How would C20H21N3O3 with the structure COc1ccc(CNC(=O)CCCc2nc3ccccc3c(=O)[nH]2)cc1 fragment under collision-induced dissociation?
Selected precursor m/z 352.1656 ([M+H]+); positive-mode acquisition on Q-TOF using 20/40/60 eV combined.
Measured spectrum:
strong (>30%): 121.066 [C8H9O+]
medium (5-30%): 187.087 [C11H11N2O+] 215.082 [C12H11N2O2+] 352.167 [C20H22N3O3+]
weak (<5%): 77.039 [C6H5+] 78.047 [C6H6+] 91.055 [C7H7+]
